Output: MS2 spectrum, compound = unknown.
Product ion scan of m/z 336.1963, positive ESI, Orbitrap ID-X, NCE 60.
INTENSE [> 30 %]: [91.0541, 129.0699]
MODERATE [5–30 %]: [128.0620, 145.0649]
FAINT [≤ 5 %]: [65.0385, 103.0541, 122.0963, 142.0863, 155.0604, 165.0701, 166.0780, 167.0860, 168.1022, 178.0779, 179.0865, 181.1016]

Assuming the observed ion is [M+H]+, M is 336.1963 - 1.0073 = 335.1890 Da.
Filtering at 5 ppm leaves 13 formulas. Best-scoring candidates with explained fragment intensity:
C15H25N7S -0.6 ppm, 95%
C22H25NO2 +1.5 ppm, 99%
C19H26FNO3 -1.9 ppm, 96%
Note: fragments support C22H25NO2 best. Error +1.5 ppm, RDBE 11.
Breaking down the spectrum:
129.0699 C10H9+, loss of C12H17NO2
128.0620 C10H8+, loss of C12H18NO2
91.0541 C7H7+, loss of C15H19NO2
The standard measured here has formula C22H25NO2 and structure C(C=C(c1ccccc1)c1ccccc1)CN1CCCC(C(=O)O)C1.
